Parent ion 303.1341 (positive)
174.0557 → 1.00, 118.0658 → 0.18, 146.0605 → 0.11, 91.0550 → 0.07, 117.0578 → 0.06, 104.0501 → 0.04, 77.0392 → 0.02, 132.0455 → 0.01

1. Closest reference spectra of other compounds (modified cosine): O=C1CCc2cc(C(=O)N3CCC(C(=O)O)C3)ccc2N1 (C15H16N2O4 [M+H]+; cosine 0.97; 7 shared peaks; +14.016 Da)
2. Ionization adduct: [M+H]+
3. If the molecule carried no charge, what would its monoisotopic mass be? 302.1267
4. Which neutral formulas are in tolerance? C16H18N2O4 (+0.6 ppm), C11H19ClN6O2 (+3.4 ppm), C19H17F3 (-4.7 ppm); 41 CHNOPSFCl formulas within 10 ppm
5. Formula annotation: C16H18N2O4
6. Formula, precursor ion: C16H19N2O4+
7. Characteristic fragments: 91.0550 = benzyl/tropylium
8. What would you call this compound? 3-[N-cyclopropyl-1-(2-oxo-1,2,3,4-tetrahydroquinolin-6-yl)formamido]propanoic acid
9. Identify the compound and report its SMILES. O=C(O)CCN(C(=O)c1ccc2c(c1)CCC(=O)N2)C1CC1
10. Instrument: Bruker timsTOF Pro 2
11. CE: stepped 20/40/60 eV
12. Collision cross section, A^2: 172.3
